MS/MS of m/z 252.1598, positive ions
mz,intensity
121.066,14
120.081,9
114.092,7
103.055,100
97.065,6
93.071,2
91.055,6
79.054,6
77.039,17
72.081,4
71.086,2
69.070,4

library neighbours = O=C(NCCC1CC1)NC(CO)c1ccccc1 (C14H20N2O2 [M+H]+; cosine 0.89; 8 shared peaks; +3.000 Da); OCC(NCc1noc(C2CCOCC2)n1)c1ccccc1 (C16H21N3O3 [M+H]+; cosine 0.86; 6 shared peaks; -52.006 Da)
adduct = [M+H]+
neutral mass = 251.1521
candidate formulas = C14H21NO3 (+1.5 ppm), C12H23F2NS (+2.4 ppm), C11H22FNO4 (-3.0 ppm), C8H22N5O2P (+5.6 ppm), C7H18FN7O2 (+7.7 ppm); 8 CHNOPSFCl formulas within 10 ppm
formula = C14H21NO3
diagnostic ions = 91.055 = benzyl/tropylium; 77.039 = phenyl
rdbe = 5
groups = amide; alcohol; benzene ring
smiles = CC(C)C(O)CC(=O)NC(CO)c1ccccc1
instrument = Bruker timsTOF Pro 2
collision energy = 40 eV
ccs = 159.7
